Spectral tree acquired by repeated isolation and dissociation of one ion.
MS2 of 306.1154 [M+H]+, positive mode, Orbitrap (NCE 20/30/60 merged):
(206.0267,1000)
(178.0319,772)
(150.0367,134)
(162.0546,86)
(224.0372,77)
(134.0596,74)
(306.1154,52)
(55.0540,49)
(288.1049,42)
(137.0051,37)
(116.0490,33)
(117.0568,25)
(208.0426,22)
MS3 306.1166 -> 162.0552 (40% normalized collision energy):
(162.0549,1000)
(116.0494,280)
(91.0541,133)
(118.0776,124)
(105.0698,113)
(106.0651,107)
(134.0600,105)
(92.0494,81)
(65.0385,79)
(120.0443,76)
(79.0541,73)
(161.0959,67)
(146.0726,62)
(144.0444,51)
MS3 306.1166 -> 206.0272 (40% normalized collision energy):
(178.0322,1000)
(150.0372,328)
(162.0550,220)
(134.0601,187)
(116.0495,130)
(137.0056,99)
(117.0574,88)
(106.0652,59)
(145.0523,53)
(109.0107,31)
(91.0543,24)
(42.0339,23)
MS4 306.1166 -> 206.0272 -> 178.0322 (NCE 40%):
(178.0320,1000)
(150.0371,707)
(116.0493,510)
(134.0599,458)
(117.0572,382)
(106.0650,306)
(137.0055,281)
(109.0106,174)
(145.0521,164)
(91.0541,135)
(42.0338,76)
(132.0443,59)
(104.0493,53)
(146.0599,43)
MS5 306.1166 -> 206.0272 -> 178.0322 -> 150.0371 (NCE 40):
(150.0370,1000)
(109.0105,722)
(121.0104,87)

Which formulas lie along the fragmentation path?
C16H20NO3S+ -(C7H12OS)-> C9H8NO2+
C16H20NO3S+ -(C6H12O)-> C10H8NO2S+ -(CO)-> C9H8NOS+ -(CO)-> C8H8NS+
- Which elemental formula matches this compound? C16H19NO3S
- What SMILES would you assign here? c1cccc2c(O)c([S+]([O-])C3CCCCC3)c(=O)n(C)c12
